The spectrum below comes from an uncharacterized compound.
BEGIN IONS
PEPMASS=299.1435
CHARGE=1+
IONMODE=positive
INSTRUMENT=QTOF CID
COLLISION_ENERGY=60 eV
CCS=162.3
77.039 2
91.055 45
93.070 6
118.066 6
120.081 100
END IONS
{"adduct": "[M+H]+", "formula": "C14H22N2O3S", "smiles": "O=S(C)(=O)N(CC(=O)N(CC)CC)c1ccccc1C"}
